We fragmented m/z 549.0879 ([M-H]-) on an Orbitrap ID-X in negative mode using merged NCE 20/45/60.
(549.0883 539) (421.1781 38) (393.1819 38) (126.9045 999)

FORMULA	C25H23IN6O
PRECURSOR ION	C25H22IN6O-
FRAGMENTS	421.1781 C25H21N6O-, 393.1819 C24H21N6-, 126.9045 I-
SMILES	CN1CCN(c2ccc3nc(-c4ccc5nc(-c6ccc(O)c(I)c6)[nH]c5c4)[nH]c3c2)CC1
